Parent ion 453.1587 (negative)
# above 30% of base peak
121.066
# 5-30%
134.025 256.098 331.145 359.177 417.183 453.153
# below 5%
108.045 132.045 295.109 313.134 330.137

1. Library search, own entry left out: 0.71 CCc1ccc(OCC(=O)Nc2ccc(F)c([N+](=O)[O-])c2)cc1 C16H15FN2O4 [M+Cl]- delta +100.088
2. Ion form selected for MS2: [M+Cl]-
3. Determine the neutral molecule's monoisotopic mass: 418.1893
4. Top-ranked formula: C25H26N2O4
5. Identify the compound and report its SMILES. CCOc1ccccc1NC(=O)c1cccc(NC(=O)COc2c(C)cccc2C)c1
6. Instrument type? Orbitrap ID-X, MSn scans merged into one pseudo-MS2
7. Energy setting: NCE 15/20/40/60 merged
